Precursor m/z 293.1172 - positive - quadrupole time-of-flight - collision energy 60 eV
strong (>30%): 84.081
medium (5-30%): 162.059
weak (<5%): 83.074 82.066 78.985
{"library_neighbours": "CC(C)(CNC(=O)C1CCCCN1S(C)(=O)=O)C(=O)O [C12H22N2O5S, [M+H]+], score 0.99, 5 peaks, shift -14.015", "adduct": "[M+H]+", "formula": "C11H20N2O5S", "precursor_ion": "C11H21N2O5S+", "smiles": "CC(CNC(=O)C1CCCCN1S(C)(=O)=O)C(=O)O"}
